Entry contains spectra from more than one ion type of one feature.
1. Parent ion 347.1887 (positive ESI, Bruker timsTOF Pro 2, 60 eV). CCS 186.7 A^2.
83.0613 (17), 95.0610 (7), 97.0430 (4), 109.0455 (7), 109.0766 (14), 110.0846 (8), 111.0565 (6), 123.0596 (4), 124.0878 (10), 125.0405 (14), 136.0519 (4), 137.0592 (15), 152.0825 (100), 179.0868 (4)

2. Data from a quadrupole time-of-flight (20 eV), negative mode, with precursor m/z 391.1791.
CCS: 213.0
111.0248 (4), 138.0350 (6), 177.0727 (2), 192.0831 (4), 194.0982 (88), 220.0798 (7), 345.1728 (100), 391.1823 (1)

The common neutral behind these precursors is 346.1814 from 347.1887 as [M+H]+; 346.1809 from 391.1791 as [M+HCOO]-.
formula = C18H23FN4O2
fragments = from the [M+HCOO]- precursor, 345.1728 C18H22FN4O2-; 220.0798 C12H11FNO2-; 194.0982 C11H13FNO-; 192.0831 C11H11FNO-; 111.0248 C6H4FO-
smiles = Cc1nn(C)c(C)c1NC(=O)NC1CC(C)(C)Oc2cc(F)ccc21
